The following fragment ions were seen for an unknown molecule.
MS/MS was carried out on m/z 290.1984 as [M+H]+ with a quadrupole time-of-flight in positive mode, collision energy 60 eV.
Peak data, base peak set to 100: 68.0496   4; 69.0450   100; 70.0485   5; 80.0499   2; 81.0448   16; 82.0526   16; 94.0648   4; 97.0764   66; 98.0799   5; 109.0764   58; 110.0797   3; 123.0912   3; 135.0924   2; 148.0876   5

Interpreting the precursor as [M+H]+ gives M = 290.1984 - 1.0073, i.e. 289.1911 Da.
With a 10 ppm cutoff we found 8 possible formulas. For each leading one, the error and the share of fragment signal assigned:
C12H24FN5O2 -1.0 ppm, 93%
C13H28N3O2P -2.7 ppm, 93%
C15H23N5O +3.0 ppm, 96%
Note: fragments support C15H23N5O best. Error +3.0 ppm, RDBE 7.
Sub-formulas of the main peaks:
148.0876 C8H10N3+, loss of C7H14N2O
109.0764 C6H9N2+, loss of C9H15N3O
97.0764 C5H9N2+, loss of C10H15N3O
94.0648 C6H8N+, loss of C9H16N4O
82.0526 C4H6N2+, loss of C11H18N3O
81.0448 C4H5N2+, loss of C11H19N3O
69.0450 C3H5N2+, loss of C12H19N3O
Fragment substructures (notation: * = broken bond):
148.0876 *CC(*)NCc1cncn1CC
109.0764 *Cc1cncn1CC
69.0450 *c1cncn1*
The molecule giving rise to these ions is CCn1cncc1CNC1CCOC1c1cn(C)nc1C (C15H23N5O).
